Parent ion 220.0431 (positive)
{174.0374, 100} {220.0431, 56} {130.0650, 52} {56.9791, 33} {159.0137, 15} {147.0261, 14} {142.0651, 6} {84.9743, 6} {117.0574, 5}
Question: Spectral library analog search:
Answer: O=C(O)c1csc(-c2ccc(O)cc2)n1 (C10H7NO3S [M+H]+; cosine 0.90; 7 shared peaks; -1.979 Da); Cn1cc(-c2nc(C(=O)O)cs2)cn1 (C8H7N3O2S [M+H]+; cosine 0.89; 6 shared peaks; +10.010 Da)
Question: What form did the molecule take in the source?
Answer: [M+H]+
Question: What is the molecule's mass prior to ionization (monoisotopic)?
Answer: 219.0354
Question: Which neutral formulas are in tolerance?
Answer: C9H3F2N5 (+0.8 ppm), C5H8F3NO5 (+1.7 ppm), C11H9NO2S (+1.9 ppm), C6H12F3NS2 (-2.3 ppm), C8H10FNO3S (-3.3 ppm); 6 CHNOPSFCl formulas within 5 ppm
Question: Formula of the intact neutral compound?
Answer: C11H9NO2S
Question: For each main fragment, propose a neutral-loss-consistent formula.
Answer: 174.0374 C10H8NS+, 159.0137 C9H5NS+
Question: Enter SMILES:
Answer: c1cc(C)ccc1-c1nc(C(=O)O)cs1
Question: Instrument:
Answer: Orbitrap ID-X
Question: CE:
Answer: NCE 45
